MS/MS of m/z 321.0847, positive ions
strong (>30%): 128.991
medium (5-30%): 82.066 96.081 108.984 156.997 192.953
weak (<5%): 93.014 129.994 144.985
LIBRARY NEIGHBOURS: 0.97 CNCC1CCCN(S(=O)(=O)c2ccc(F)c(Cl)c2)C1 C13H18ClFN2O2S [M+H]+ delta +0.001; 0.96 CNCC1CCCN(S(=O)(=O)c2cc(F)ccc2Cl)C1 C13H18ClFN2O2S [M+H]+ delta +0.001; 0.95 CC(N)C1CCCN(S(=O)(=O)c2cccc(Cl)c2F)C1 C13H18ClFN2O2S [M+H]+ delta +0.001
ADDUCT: [M+H]+
CANDIDATE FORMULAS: C12H17ClN2O6 (-0.3 ppm), C10H13FN4O7 (+1.9 ppm), C13H18ClFN2O2S (+4.0 ppm), C9H16F4N4S2 (+6.8 ppm), C8H21ClN4O3S2 (+9.6 ppm); 81 CHNOPSFCl formulas within 10 ppm
FORMULA: C13H18ClFN2O2S
FRAGMENTS: 192.953 C6H3ClFO2S+; 128.991 C6H3ClF+; 108.984 C6H2Cl+; 96.081 C6H10N+; 82.066 C5H8N+
SMILES: CNCC1CCCN(S(=O)(=O)c2cccc(Cl)c2F)C1
NAME: {[1-(3-chloro-2-fluorobenzenesulfonyl)piperidin-3-yl]methyl}(methyl)amine
INSTRUMENT: Bruker timsTOF Pro 2
COLLISION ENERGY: 60 eV
CCS: 168.3
